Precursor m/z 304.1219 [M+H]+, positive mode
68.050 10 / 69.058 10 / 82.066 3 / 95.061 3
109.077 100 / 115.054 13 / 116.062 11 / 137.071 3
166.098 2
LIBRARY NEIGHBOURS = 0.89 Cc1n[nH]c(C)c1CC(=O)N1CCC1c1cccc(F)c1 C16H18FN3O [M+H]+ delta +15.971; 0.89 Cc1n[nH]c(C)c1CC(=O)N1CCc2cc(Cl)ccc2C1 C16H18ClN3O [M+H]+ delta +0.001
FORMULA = C16H18ClN3O
PRECURSOR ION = C16H19ClN3O+
SMILES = Cc1n[nH]c(C)c1CC(=O)N1CCC1c1ccc(Cl)cc1
INSTRUMENT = Bruker timsTOF Pro 2
COLLISION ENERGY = 60 eV
CCS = 176.6
